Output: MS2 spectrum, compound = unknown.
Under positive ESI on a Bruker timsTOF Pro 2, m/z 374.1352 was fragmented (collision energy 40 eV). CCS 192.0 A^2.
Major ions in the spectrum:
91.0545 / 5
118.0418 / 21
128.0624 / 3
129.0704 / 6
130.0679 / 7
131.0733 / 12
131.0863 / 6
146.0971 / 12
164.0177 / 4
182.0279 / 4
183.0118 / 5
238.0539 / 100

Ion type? [M+H]+. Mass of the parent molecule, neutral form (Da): 373.1272. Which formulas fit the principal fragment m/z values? 238.0539 C11H12NO3S+, 183.0118 C8H7O3S+, 131.0733 C9H9N+. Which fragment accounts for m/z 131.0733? C9H9N+. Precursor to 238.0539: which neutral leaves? C5H10F2N2. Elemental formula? C16H21F2N3O3S. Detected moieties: amide, secondary amine, sulfonamide, benzene ring, piperazine. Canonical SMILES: Cc1ccc(S(=O)(=O)NC2CC2)cc1C(=O)N1CCNCC1C(F)F.
